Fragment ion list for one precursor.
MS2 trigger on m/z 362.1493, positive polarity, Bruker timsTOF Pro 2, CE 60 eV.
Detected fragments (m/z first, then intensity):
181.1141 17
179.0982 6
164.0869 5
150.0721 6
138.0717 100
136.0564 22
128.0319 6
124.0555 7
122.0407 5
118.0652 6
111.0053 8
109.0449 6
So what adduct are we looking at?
[M+H]+
Formula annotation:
C16H19F4N3O2
Identify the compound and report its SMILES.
O=C(CC(F)(F)F)NCCC(=O)N1CCN(c2ccc(F)cc2)CC1
So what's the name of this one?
3,3,3-trifluoro-N-{3-[4-(4-fluorophenyl)piperazin-1-yl]-3-oxopropyl}propanamide
